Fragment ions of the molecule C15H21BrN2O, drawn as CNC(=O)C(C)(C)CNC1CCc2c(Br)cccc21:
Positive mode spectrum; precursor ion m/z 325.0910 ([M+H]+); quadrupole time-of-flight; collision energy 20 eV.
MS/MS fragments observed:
strong (>30%): 131.1185
medium (5-30%): 114.0920 194.9811 325.0911
weak (<5%): 100.0763 113.1081 116.0626
CCS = 170.6
